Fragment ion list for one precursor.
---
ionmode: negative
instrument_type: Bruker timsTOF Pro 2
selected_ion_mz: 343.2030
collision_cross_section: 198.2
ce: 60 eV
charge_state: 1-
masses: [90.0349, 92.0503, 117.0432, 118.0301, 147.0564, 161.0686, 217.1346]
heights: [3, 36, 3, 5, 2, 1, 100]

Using [M-H]-, the arithmetic 343.2030 + 1.0073 gives 344.2103 Da for M.
Mass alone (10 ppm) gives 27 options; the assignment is C20H28N2O3, error +0.8 ppm, RDBE 8.
My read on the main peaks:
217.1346 C13H17N2O-, loss of C7H10O2
118.0301 C7H4NO-, loss of C13H23NO2
92.0503 C6H6N-, loss of C14H21NO3
Give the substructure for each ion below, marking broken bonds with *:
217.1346 *Nc1ccc(C(=O)N2CCCCCC2)cc1
92.0503 *Nc1ccc(*)cc1
Spectrum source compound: O=C(CCC1CCCO1)Nc1ccc(C(=O)N2CCCCCC2)cc1, C20H28N2O3.
Stereochemistry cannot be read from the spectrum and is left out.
